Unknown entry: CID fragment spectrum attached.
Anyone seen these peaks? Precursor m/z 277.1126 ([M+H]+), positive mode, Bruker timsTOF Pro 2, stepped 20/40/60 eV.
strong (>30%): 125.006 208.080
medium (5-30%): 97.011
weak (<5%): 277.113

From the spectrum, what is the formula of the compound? C13H16N4OS. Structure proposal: Cc1ccsc1C(=O)N1CCCC(n2cncn2)C1.
